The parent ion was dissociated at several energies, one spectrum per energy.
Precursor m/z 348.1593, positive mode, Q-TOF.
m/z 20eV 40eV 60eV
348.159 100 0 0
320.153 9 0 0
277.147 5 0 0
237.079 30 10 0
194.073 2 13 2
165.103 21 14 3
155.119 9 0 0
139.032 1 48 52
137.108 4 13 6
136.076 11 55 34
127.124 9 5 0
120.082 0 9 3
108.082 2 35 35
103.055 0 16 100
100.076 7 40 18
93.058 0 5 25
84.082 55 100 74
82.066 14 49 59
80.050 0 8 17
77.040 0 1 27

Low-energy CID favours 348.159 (C17H23ClN5O+), whereas high-energy CID favours 103.055 (C8H7+).
Question: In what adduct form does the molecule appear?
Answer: [M+H]+
Question: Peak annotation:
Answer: 139.032 C8H8Cl+, 103.055 C8H7+, 84.082 C5H10N+, 82.066 C5H8N+, 77.040 C6H5+
Question: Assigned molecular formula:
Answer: C17H22ClN5O
Question: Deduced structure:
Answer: Cc1c(C(=O)NCCc2cccc(Cl)c2)nnn1C1CCNCC1
